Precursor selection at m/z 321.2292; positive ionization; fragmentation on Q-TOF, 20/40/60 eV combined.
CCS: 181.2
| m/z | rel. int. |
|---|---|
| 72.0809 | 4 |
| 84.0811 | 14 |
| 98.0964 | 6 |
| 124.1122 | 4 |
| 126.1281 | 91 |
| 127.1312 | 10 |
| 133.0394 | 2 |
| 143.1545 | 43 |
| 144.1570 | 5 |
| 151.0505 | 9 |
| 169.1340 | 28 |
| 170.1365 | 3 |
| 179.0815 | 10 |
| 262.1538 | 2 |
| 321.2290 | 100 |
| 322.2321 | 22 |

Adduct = [M+H]+
Formula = C17H28N4O2
Fragments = 179.0815 C9H11N2O2+; 169.1340 C9H17N2O+; 143.1545 C8H19N2+; 126.1281 C8H16N+; 84.0811 C5H10N+
Diagnostic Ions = 84.0811 = tetrahydropyridinium (piperidine type)
Groups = tertiary amine; urea; pyridine; piperidine
Smiles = CCCN1CCC(NC(=O)NCc2ccnc(OCC)c2)CC1
